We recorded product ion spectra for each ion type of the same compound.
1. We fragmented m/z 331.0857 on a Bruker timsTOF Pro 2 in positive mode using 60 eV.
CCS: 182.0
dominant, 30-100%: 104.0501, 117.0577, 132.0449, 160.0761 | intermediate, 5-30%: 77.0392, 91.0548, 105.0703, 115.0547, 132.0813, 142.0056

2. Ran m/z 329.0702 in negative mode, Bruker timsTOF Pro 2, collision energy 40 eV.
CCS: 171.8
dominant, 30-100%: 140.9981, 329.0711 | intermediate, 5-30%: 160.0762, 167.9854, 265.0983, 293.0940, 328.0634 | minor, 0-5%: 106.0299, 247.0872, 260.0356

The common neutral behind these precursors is 330.0784 from 331.0857 as [M+H]+; 330.0775 from 329.0702 as [M-H]-.
FORMULA	C17H15ClN2O3
FRAGMENTS	from the [M-H]- precursor, 293.0940 C17H13N2O3-, 265.0983 C16H13N2O2-, 167.9854 C7H3ClNO2-, 160.0762 C10H10NO-, 140.9981 C9HO2-
SMILES	O=C(Nc1ccc(O)c(Cl)c1)c1cccc(N2CCCC2=O)c1
